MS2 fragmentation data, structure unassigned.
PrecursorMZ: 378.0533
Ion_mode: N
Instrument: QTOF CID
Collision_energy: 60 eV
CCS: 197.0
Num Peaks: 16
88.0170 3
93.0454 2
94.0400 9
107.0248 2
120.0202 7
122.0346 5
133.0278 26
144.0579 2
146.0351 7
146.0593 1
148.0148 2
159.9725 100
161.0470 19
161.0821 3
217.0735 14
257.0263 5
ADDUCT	[M-H]-
NEUTRAL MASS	379.0603
PRECURSOR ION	C16H14Cl2N5O2-
FRAGMENTS	257.0263 C11H11Cl2N2O-, 217.0735 C10H9N4O2-, 161.0470 C7H5N4O-, 159.9725 C6H4Cl2N-, 146.0351 C7H4N3O-, 122.0346 C5H4N3O-, 120.0202 C5H2N3O-, 94.0400 C4H4N3-
FORMULA	C16H15Cl2N5O2
RDBE	11
GROUPS	amide, aniline nitrogen, benzene ring, pyrrolidine, aryl chloride
SMILES	C1CCN(C(=O)c2nccnc2N)C1C(=O)Nc1cc(Cl)cc(Cl)c1
